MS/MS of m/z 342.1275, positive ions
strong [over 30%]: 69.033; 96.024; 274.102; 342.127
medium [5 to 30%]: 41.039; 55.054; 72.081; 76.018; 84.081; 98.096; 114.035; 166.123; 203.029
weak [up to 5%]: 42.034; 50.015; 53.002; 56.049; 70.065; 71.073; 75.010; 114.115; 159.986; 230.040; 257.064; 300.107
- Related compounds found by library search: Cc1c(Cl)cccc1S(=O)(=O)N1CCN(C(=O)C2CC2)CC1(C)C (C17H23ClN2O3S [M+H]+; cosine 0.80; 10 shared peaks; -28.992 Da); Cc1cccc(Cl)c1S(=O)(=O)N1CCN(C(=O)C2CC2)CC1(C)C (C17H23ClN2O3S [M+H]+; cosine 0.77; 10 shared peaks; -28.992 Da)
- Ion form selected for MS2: [M+H]+
- Candidate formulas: C16H13F2N7 (+0.5 ppm), C15H20FN3O3S (-2.1 ppm), C13H20ClN7S (+3.8 ppm), C15H17F2N3O4 (+4.4 ppm), C12H22Cl2FN5O (+4.9 ppm); 31 CHNOPSFCl formulas within 5 ppm
- Molecular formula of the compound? C15H20FN3O3S
- Annotated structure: CC1(C)CN(C(=O)C2CC2)CCN1S(=O)(=O)c1cncc(F)c1
- Name: 4-cyclopropanecarbonyl-1-[(5-fluoropyridin-3-yl)sulfonyl]-2,2-dimethylpiperazine
- MS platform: Orbitrap ID-X, MSn scans merged into one pseudo-MS2
- CE: merged NCE 20/30/40/60
